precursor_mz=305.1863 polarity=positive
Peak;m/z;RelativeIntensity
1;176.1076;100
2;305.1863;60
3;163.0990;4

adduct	[M+H]+
formula	C17H24N2O3
smiles	C1(C)CN(C(=O)CN2CCCc3cccc(OC)c32)CCO1
instrument	Bruker timsTOF Pro 2
collision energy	20 eV
ccs	172.5
